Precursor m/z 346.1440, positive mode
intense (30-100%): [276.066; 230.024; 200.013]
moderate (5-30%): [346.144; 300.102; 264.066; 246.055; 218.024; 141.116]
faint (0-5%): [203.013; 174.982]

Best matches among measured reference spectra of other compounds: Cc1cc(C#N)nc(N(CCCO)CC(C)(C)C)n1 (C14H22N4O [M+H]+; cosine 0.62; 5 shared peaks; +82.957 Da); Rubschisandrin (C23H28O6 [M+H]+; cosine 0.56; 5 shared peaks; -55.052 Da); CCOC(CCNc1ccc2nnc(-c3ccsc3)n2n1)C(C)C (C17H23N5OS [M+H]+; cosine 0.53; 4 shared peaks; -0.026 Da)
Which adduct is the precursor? [M+H]+
Elemental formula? C14H23N3O5S
List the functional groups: ester; sulfonamide; morpholine; pyrazole
Structure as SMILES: CCOC(=O)c1cn[nH]c1S(=O)(=O)N1CCOC(C(C)(C)C)C1
Which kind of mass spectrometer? Bruker timsTOF Pro 2
CE: 20 eV
Collision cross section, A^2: 179.6
